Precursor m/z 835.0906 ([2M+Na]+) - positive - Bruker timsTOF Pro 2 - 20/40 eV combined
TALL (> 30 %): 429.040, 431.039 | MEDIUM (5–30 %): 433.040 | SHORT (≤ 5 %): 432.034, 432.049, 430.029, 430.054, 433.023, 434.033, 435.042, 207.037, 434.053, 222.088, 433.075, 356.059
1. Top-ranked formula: C16H20Cl2N2O4S
2. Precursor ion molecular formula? C32H40Cl4N4NaO8S2+
